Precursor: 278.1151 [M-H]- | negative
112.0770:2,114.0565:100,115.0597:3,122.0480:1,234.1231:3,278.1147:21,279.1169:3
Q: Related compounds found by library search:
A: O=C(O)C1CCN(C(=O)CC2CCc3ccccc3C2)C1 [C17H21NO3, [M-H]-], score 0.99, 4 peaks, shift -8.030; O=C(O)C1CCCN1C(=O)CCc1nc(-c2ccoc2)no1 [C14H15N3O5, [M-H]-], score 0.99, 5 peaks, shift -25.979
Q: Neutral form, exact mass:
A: 279.1219
Q: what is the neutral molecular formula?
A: C13H17N3O4
Q: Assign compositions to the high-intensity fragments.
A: 234.1231 C12H16N3O2-; 114.0565 C5H8NO2-
Q: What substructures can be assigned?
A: carboxylic acid, amide, pyrrolidine
Q: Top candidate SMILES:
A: O=C(O)C1CCCN1C(=O)CCc1nc(C2CC2)no1
Q: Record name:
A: (2S)-1-[3-(3-cyclopropyl-1,2,4-oxadiazol-5-yl)propanoyl]pyrrolidine-2-carboxylic acid
Q: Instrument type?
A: Bruker timsTOF Pro 2
Q: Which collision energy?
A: stepped 20/40/60 eV
Q: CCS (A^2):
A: 173.0
